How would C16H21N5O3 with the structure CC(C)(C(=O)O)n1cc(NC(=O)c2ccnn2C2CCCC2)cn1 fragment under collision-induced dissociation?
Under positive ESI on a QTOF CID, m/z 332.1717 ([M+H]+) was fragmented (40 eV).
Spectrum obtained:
strong (>30%): 95.0243 124.0876 178.0732 218.1038
medium (5-30%): 84.0564 97.0764 160.0624 170.0929
Collision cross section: 175.6
